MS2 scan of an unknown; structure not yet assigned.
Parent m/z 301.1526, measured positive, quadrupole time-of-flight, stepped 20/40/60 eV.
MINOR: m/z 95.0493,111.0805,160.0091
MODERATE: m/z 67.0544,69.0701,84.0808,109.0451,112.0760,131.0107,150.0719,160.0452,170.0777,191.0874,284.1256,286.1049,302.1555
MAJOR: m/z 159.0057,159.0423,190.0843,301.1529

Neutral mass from [M+H]+: 301.1526 - 1.0073 = 300.1453 Da.
Mass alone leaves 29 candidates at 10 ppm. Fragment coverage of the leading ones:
C10H25N2O6P +1.0 ppm, 66%
C15H19F3N2O +1.3 ppm, 90%
C13H16N8O +2.1 ppm, 42%
C12H20N4O5 +6.5 ppm, 43%
C10H25N2O6P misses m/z 150.0719; C15H19F3N2O gets it as C9H9FN+.
Formula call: C15H19F3N2O | +1.3 ppm | RDBE 6
Working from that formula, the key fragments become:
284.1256 C15H17F3NO+, loss of ammonia (H3N)
190.0843 C9H11F3N+, loss of C6H9NO
159.0423 C8H6F3+, loss of C7H14N2O
150.0719 C9H9FN+, loss of C6H11F2NO
112.0760 C6H10NO+, loss of C9H10F3N
109.0451 C7H6F+, loss of C8H14F2N2O
84.0808 C5H10N+, loss of C10H10F3NO
We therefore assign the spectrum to CN(Cc1ccccc1C(F)(F)F)C(=O)C1CCCC1N, a compound of formula C15H19F3N2O.
